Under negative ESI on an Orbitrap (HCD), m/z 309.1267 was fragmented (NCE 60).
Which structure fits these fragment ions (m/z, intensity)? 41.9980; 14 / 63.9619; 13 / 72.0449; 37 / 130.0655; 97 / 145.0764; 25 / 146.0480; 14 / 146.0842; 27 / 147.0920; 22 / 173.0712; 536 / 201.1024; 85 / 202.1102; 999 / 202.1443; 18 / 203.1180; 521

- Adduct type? [M-H]-
- Molecular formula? C15H22N2O3S
- Deduced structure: CCC(=O)N1CCCc2cc(NS(=O)(=O)C(C)C)ccc21
